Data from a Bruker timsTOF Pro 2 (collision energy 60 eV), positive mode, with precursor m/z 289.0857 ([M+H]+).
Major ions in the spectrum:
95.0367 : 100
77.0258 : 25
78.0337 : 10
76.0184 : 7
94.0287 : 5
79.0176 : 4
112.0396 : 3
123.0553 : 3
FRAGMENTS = 95.0367 C5H5NO+; 94.0287 C5H4NO+; 79.0176 C5H3O+; 78.0337 C5H4N+; 77.0258 C5H3N+; 76.0184 C5H2N+
FORMULA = C11H16N2O5S
RDBE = 5
GROUPS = carboxylic acid; sulfonamide; pyridine
SMILES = CCOc1ccc(S(=O)(=O)N(C)C(C)C(=O)O)cn1
NAME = 2-(N-methyl-6-ethoxypyridine-3-sulfonamido)propanoic acid
